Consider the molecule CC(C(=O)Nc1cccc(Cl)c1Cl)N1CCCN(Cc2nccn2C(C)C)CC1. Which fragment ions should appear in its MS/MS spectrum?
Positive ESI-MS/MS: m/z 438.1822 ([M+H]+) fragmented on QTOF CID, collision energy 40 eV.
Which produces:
S, over 30%: 81.0450 / 112.1004 / 123.0926. M, 5 to 30%: 84.0811 / 96.0817 / 139.1239 / 254.0135 / 259.0403 / 328.0985.
CCS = 205.0
